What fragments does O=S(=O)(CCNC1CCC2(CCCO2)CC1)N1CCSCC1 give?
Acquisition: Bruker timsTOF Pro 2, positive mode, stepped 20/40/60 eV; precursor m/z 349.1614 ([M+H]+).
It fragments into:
strong (>30%): 349.1625 [C15H29N2O3S2+]
medium (5-30%): 77.0395 [C6H5+] 79.0552 [C6H7+] 93.0705 [C7H9+] 97.0654 [C6H9O+] 104.0535 [C4H10NS+] 121.1018 [C9H13+] 168.1391 [C10H18NO+] 211.0579 246.1167 [C11H20NO3S+]
weak (<5%): 67.0552 [C5H7+] 91.0549 [C7H7+] 95.0860 [C7H11+] 139.1126 [C9H15O+]
